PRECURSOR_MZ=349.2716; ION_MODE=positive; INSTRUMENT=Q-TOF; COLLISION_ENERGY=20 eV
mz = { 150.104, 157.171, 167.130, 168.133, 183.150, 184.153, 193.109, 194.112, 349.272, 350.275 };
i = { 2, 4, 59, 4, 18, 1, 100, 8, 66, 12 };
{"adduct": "[M+H]+", "neutral_mass": "348.2638", "formula": "C18H32N6O", "smiles": "Cc1cc(CNC(=O)NC2CCC(CN(C)C)CC2)nc(N(C)C)n1"}
